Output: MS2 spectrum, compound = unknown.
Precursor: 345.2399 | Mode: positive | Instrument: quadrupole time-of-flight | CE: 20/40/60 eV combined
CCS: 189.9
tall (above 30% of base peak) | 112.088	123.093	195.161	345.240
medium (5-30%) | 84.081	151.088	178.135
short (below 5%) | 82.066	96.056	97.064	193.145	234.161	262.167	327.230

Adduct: [M+H]+
Formula: C18H28N6O
Name: 1-{2-[5-(propan-2-yl)-1H-1,2,4-triazol-3-yl]piperidin-1-yl}-2-(1,3,5-trimethyl-1H-pyrazol-4-yl)ethan-1-one
Smiles: C1CCN(C(=O)Cc2c(C)nn(C)c2C)C(c2n[nH]c(C(C)C)n2)C1
